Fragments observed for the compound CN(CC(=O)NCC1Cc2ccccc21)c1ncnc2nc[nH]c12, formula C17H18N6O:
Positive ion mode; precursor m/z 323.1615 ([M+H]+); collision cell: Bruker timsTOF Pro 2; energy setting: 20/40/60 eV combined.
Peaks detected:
323.161	23
190.073	66
162.078	100
135.067	19
134.060	4
121.052	9
119.036	7
117.071	6
115.055	6
108.056	3
94.041	4
91.055	3
